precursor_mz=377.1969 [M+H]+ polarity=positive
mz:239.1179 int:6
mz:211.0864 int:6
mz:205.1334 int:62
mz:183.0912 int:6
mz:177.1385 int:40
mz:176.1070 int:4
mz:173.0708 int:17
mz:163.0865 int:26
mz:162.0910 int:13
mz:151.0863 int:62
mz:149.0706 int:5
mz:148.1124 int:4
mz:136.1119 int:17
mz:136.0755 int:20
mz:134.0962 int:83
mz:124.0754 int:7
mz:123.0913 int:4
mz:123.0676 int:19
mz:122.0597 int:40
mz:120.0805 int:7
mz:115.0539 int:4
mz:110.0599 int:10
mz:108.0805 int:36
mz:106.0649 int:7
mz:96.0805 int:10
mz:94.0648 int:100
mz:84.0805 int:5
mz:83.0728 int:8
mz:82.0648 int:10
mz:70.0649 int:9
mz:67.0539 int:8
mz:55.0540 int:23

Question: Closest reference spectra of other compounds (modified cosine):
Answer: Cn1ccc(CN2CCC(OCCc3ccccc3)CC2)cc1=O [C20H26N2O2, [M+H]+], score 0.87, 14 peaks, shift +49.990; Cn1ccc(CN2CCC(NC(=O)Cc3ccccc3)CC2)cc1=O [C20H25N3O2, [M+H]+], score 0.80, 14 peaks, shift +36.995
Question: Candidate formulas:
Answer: C22H24N4O2 (-0.8 ppm), C15H29F4N2O2P (-1.7 ppm), C19H25FN4O3 (-3.8 ppm), C10H27F2N8O3P (-4.1 ppm), C11H27ClF2N8O2 (-4.6 ppm); 33 CHNOPSFCl formulas within 5 ppm
Question: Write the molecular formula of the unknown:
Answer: C22H24N4O2
Question: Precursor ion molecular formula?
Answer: C22H25N4O2+
Question: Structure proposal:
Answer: Cn1ccc(CN2CCC(n3nc(-c4ccccc4)ccc3=O)CC2)cc1=O
Question: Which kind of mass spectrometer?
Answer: Orbitrap ID-X
Question: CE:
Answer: NCE 60%
